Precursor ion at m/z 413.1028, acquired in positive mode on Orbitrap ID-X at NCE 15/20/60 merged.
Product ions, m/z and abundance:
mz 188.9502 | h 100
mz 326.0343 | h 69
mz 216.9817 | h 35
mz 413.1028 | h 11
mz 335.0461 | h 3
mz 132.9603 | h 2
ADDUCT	[M+H]+
NEUTRAL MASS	412.0957
FORMULA	C19H22Cl2N2O4
GROUPS	amide; tertiary amine; benzene ring; morpholine; furan; aryl chloride
NAME	3,5-dichloro-4-ethoxy-N-[2-(furan-2-yl)-2-(morpholin-4-yl)ethyl]benzamide
SMILES	CCOc1c(Cl)cc(C(=O)NCC(c2ccco2)N2CCOCC2)cc1Cl
